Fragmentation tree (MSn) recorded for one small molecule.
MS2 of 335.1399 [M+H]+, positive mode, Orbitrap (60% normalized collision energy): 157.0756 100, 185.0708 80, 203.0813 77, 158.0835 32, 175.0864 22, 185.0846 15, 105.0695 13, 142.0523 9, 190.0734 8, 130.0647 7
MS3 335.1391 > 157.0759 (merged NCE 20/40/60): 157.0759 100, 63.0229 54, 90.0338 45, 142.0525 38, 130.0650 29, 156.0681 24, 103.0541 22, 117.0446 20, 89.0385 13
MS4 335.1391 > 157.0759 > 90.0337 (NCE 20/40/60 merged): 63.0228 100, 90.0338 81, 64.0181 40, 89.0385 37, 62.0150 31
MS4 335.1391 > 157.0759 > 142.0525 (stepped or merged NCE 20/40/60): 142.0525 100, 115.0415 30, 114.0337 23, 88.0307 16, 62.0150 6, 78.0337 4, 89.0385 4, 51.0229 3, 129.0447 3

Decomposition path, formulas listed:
C20H19N2O3+ -(C10H10O3)-> C10H9N2+ -(CH3)-> C9H6N2+
{"formula": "C20H18N2O3", "smiles": "Cc1ccc(C(=O)COC(=O)c2ccc3nc(C)c(C)nc3c2)cc1", "name": "2-(4-methylphenyl)-2-oxoethyl 2,3-dimethyl-6-quinoxalinecarboxylate"}
